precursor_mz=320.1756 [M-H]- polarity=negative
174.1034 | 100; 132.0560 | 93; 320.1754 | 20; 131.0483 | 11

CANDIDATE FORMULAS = C15H23F4N3 (+0.2 ppm), C12H27N5O3S (-1.8 ppm), C20H23N3O (-3.8 ppm); 9 CHNOPSFCl formulas within 5 ppm
FORMULA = C20H23N3O
PRECURSOR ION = C20H22N3O-
FRAGMENTS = 174.1034 C10H12N3-, 132.0560 C7H6N3-, 131.0483 C7H5N3-
RDBE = 11
SMILES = C=CCc1cccc(CNc2nc3ccccc3n2CCC)c1O
INSTRUMENT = Orbitrap ID-X
COLLISION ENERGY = stepped or merged NCE 15/20/60
